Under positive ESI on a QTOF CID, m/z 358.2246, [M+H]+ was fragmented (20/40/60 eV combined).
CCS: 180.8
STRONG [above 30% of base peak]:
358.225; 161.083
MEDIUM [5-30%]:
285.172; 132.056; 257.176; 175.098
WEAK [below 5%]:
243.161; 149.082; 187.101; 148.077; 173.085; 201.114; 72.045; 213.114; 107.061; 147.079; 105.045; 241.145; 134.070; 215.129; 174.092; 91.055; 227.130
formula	C19H27N5O2
smiles	c1c[nH]c2nc(C)nc(N3CCC(C4CCC(C(=O)N(C)C)O4)CC3)c12
